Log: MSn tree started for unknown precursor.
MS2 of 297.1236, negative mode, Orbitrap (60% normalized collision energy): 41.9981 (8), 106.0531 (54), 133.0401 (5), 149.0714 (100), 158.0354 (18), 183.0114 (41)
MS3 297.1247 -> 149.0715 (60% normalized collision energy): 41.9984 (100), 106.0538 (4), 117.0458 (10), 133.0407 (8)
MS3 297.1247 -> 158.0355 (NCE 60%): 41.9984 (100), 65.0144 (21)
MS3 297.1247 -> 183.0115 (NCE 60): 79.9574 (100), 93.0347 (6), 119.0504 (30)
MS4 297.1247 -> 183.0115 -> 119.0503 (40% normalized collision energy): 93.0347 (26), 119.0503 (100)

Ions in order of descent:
C17H17N2O3- -(C9H8O2)-> C8H9N2O-
1. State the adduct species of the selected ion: [M-H]-
2. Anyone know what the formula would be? C17H18N2O3
3. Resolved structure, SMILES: c1cccc(COCC(=O)Nc2ccc(NC(C)=O)cc2)c1
